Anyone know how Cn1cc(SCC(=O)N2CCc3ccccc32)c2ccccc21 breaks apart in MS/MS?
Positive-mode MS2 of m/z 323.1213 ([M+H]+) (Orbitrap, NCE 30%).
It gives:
Peak	Ion m/z	I	assignment
1	105.070	6	C8H9+
2	174.037	82	C10H8NS+
3	202.032	100	C11H8NOS+
4	219.059	4	C11H11N2OS+
5	323.118	8
